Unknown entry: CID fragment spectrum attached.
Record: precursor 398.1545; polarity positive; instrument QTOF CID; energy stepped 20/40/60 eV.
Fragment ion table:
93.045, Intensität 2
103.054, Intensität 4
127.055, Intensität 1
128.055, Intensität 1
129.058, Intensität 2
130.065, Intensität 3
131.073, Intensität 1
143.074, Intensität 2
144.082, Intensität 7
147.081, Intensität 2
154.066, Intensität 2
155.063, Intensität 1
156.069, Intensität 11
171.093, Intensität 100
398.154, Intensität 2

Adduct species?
[M+H]+
What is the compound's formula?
C21H23N3O3S
Elucidated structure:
C1COc2ccc(CCS(=O)(=O)NC(C)c3ccccc3-n3cccn3)cc21
